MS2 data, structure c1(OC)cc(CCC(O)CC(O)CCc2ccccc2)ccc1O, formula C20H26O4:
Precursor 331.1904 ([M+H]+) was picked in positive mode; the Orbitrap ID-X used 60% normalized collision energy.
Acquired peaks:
strong (>30%): 137.0595 91.0540
medium (5-30%): 131.0490 122.0359 117.0696 103.0539
